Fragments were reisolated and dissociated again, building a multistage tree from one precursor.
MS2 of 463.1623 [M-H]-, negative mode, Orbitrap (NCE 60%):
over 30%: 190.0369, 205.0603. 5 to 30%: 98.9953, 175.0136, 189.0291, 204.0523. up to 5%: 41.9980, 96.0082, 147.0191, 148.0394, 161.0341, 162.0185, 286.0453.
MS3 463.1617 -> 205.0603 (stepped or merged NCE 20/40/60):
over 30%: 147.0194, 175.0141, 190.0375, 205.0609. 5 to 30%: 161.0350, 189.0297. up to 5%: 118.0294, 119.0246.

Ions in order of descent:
C24H23N4O6- -(C14H14N2O3)-> C10H9N2O3-
formula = C24H24N4O6
smiles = COC(=O)C(Cc1c[nH]c2ccccc12)NC(=O)Cn1cnc2cc(OC)c(OC)cc2c1=O
